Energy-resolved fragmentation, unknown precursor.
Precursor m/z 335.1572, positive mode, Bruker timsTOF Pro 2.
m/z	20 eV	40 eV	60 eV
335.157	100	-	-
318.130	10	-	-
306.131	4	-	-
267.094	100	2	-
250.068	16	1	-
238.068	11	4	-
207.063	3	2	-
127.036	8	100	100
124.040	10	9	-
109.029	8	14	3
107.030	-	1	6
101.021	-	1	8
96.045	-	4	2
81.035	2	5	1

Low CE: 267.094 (C13H13F2N2O2+) most intense. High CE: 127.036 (C7H5F2+) most intense.
ADDUCT	[M+H]+
FORMULA	C18H20F2N2O2
SMILES	NCc1cc(C(=O)N(Cc2cc(F)ccc2F)C2CCCC2)co1
